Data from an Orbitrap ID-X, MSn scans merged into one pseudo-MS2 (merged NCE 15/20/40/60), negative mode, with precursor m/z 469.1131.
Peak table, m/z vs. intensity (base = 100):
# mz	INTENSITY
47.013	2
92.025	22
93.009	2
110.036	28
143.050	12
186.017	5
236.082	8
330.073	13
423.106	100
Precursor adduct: [M+HCOO]-
Formula: C22H15F3N4O2
What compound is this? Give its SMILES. Nc1nccc(Oc2ccc3c(C(=O)Nc4cccc(C(F)(F)F)c4)cccc3c2)n1
